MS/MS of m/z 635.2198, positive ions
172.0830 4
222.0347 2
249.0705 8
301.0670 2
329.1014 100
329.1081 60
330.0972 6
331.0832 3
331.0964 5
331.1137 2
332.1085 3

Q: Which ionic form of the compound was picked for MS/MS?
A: [2M+Na]+
Q: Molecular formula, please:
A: C14H18N4O2S
Q: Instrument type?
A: Bruker timsTOF Pro 2
Q: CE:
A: 40 eV
Q: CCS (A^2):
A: 233.0
